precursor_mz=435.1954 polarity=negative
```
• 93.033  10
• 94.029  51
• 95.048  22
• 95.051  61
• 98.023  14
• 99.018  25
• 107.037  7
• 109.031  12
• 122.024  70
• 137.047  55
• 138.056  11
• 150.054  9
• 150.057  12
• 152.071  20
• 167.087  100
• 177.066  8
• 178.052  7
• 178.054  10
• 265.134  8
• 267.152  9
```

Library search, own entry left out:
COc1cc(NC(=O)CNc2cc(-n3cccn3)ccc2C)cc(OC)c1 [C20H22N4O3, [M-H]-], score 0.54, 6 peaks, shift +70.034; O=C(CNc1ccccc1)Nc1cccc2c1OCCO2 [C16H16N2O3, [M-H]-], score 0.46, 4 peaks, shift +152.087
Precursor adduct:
[M+HCOO]-
Neutral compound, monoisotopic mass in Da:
390.1943
Formula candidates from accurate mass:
C11H25F3N8O4 (+5.4 ppm), C16H28ClFN6O2 (+6.6 ppm), C24H26N2O3 (+7.3 ppm); 82 CHNOPSFCl formulas within 10 ppm
Best-fit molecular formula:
C24H26N2O3
Annotation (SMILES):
Cc1cc(C(=O)NCC(=O)NCCC(c2ccccc2)c2ccccc2)c(C)o1
Instrument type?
Bruker timsTOF Pro 2
CE:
60 eV
CCS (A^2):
205.3
